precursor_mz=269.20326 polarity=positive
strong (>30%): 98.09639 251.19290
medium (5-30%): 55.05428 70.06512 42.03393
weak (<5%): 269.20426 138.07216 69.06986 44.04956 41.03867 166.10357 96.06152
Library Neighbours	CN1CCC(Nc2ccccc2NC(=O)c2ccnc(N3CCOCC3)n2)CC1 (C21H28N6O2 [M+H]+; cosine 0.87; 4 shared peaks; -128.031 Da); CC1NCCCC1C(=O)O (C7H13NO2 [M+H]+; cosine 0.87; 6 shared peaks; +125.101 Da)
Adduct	[M+H-H2O]+
Formula	C13H27BN2O4
Precursor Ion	C13H26BN2O3+
Smiles	NC(CCCCB(O)O)(CCN1CCCCC1)C(=O)O
Name	Arginase inhibitor 1
Instrument	Orbitrap ID-X, MSn scans merged into one pseudo-MS2
Collision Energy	stepped or merged NCE 20/30/40/60
